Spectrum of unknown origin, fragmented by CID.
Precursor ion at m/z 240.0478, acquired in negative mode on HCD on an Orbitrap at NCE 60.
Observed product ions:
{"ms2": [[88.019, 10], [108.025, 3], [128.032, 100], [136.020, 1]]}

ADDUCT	[M-H]-
FORMULA	C11H9F2NO3
SMILES	O=C(O)C1(C(=O)Nc2c(F)cccc2F)CC1
